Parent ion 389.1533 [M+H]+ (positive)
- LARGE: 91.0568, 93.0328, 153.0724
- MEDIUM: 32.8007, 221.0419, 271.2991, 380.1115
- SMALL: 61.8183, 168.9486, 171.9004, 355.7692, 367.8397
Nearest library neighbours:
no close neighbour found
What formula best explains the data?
C20H24N2O4S
Determine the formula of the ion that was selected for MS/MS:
C20H25N2O4S+
Tentative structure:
CC1CN(C(=O)c2cccc(S(=O)(=O)NCc3ccccc3)c2)CC(C)O1
Instrument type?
Bruker timsTOF Pro 2
Collision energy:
60 eV
Collision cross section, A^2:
275.8
